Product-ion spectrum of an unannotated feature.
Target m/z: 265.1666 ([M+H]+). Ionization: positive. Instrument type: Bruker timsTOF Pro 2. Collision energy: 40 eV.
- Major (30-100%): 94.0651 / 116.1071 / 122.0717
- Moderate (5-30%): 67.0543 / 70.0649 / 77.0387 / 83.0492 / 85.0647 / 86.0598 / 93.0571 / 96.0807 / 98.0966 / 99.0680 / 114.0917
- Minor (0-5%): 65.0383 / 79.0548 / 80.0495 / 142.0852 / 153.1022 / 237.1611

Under [M+H]+, neutral M equals 265.1666 - 1.0073 = 264.1593 Da.
Formula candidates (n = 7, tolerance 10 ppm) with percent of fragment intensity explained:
C13H20N4O2 +2.6 ppm, 100%
C11H25N2O3P -3.6 ppm, 80%
C12H25ClN2O2 -4.3 ppm, 60%
Selected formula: C13H20N4O2 (error +2.6 ppm, RDBE 6).
Fragment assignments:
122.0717 C6H8N3+, loss of C7H13NO2
116.1071 C6H14NO+, loss of C7H7N3O
114.0917 C6H12NO+, loss of C7H9N3O
94.0651 C6H8N+, loss of C7H13N3O2
83.0492 C5H7O+, loss of C8H14N4O
Matched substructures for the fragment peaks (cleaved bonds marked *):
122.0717 *C1CCc2[nH]nnc2C1
116.1071 *N(C)CC1CCCO1
114.0917 *N(C)CC1CCCO1
83.0492 *CC1CCCO1
Taken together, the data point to n1nc2c([nH]1)CCC(C(=O)N(C)CC1CCCO1)C2 (C13H20N4O2).
